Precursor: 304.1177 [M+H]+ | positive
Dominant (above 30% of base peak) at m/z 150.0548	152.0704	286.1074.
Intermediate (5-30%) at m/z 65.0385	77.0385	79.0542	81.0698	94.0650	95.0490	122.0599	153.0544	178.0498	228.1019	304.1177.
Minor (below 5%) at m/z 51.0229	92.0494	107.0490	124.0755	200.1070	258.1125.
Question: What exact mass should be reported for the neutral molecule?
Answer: 303.1107
Question: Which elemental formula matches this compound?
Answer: C16H17NO5
Question: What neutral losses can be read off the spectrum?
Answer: H2O (water) to 286.1074
Question: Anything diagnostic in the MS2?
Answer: 77.0385 = phenyl
Question: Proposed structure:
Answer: Cc1cc2c(cc1NC(=O)C1CC=CCC1C(=O)O)OCO2
Question: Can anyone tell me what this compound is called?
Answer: 6-[(6-methyl-1,3-benzodioxol-5-yl)carbamoyl]cyclohex-3-ene-1-carboxylic acid
Question: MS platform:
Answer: Orbitrap ID-X, MSn scans merged into one pseudo-MS2
Question: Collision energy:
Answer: stepped or merged NCE 15/20/40/60
